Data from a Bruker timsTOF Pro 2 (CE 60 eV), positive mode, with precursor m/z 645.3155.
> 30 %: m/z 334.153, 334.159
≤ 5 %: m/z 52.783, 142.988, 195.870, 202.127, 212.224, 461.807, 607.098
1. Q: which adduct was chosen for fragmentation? [2M+Na]+
2. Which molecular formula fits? C18H21N3O2
3. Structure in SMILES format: CN1CCCC(NC(=O)c2ccc(Oc3ccccc3)cn2)C1
